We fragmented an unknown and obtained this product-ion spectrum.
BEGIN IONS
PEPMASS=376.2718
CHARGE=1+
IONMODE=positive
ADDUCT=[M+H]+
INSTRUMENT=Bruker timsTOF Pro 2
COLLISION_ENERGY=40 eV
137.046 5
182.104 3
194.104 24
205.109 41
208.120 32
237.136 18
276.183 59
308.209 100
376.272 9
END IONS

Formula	C20H33N5O2
Smiles	COCC1(C)CCN(c2nnc(C(=O)N3CCCC3)n2CCC2CC2)CC1
